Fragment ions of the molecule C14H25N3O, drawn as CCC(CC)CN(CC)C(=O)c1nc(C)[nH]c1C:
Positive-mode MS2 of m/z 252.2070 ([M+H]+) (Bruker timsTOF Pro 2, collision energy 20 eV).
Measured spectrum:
high (30-100%): 123.056, 130.159. mid (5-30%): 168.113, 252.207.
